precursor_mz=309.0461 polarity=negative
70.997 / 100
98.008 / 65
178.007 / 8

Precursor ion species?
[M-H]-
Calc. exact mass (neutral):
310.0543
Determine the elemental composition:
C14H15ClN2O2S
Peak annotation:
178.007 C9H5ClNO-, 98.008 C4H4NS-
Structural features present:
amide, methoxy, benzene ring, thiazole, aryl chloride
Please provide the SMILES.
COCC(NC(=O)c1scnc1C)c1ccc(Cl)cc1
Which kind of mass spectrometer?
Bruker timsTOF Pro 2
Energy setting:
40 eV
Collision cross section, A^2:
173.1
